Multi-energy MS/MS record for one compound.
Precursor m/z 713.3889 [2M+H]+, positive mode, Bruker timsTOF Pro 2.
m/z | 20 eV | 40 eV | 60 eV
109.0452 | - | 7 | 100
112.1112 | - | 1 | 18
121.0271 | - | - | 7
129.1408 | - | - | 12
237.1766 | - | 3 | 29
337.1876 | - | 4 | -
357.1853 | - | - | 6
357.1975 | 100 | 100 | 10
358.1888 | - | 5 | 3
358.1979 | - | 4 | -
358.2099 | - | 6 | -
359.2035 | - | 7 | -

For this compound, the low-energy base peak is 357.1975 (C21H26FN2O2+) and the high-energy base peak is 109.0452 (C7H6F+).
Question: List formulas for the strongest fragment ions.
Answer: 357.1975 C21H26FN2O2+, 129.1408 C7H17N2+, 112.1112 C7H14N+, 109.0452 C7H6F+
Question: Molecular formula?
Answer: C21H25FN2O2
Question: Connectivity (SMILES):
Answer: CC(N)C1CCCN(C(=O)c2ccccc2OCc2ccc(F)cc2)C1
Question: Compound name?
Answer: 1-(1-{2-[(4-fluorophenyl)methoxy]benzoyl}piperidin-3-yl)ethan-1-amine
